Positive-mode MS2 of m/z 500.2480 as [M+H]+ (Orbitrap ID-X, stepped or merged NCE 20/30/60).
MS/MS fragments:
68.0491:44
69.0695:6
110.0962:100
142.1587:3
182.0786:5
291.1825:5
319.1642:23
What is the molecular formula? C23H32F3N5O4. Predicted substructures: amide, lactam, nitrile, piperidine, pyrrolidine, trifluoromethyl. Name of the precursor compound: Nirmatrelvir. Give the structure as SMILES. CC(C)(C)C(NC(=O)C(F)(F)F)C(=O)N1CC2C(C1C(=O)NC(C#N)CC1CCNC1=O)C2(C)C.
